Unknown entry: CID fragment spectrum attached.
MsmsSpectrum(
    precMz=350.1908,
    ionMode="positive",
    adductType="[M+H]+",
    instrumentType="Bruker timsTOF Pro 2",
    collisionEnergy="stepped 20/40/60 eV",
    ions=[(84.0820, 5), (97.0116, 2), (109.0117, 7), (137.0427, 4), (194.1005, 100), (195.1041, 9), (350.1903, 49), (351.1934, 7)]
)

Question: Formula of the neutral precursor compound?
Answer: C18H27N3O2S
Question: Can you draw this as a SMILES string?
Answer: CC(=O)N1CCN(C(=O)C(C)N2CCC(c3ccsc3)CC2)CC1
